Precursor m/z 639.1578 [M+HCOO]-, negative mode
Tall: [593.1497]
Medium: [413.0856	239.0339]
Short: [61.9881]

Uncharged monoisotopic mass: 594.1585. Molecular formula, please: C27H30O15. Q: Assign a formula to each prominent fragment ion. 593.1497 C27H29O15-, 239.0339 C14H7O4-. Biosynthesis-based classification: Shikimates and Phenylpropanoids; Flavonoids; Flavones. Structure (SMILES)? O=c1cc(-c2ccc(O)cc2)oc2c(C3OC(CO)C(O)C(O)C3O)c(O)c(C3OC(CO)C(O)C(O)C3O)c(O)c12. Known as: Vicenin 2. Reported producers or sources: Passiflora incarnata, Citrus reticulata, Citrus deliciosa, Vicia faba and 81 more. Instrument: Orbitrap ID-X. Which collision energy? 15% (normalized).
